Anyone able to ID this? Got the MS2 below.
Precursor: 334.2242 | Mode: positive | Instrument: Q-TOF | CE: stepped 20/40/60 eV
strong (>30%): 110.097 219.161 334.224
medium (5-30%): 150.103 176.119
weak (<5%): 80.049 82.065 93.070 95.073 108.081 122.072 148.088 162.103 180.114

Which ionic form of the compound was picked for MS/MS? [M+H]+. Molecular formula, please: C17H27N5O2. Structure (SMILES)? CC(C(=O)N1CCOCC1)N1CCC(c2nnc3n2CCC3)CC1.
